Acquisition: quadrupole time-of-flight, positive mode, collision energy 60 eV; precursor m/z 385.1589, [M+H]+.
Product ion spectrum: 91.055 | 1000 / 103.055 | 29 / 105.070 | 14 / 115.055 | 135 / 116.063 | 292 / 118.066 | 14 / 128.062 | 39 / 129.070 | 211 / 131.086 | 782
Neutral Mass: 384.1508
Fragments: 131.086 C10H11+, 116.063 C9H8+, 91.055 C7H7+
Formula: C21H24N2O3S
Groups: amide; aniline nitrogen; sulfonamide; benzene ring
Smiles: Cc1ccccc1C1(C(=O)N2CCN(S(C)(=O)=O)c3ccccc3C2)CC1
Name: 1-methanesulfonyl-4-[1-(2-methylphenyl)cyclopropanecarbonyl]-2,3,4,5-tetrahydro-1H-1,4-benzodiazepine
